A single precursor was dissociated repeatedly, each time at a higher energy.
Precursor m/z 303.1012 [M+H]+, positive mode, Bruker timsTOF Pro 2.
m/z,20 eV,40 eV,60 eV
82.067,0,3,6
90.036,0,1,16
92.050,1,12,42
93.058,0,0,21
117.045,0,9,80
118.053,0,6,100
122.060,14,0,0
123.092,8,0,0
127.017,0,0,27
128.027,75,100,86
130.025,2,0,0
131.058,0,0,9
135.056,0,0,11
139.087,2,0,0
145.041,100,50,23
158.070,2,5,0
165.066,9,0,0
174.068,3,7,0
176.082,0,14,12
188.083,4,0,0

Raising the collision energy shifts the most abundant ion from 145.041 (C8H5N2O+) to 118.053 (C7H6N2+).
1. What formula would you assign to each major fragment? 176.082 C9H10N3O+; 145.041 C8H5N2O+; 135.056 C7H7N2O+; 128.027 C6H7ClN+; 118.053 C7H6N2+; 117.045 C7H5N2+; 93.058 C6H7N+; 92.050 C6H6N+
2. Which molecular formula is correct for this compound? C15H15ClN4O
3. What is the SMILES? CN(Cc1cc(Cl)cn1C)C(=O)c1ccc2[nH]cnc2c1
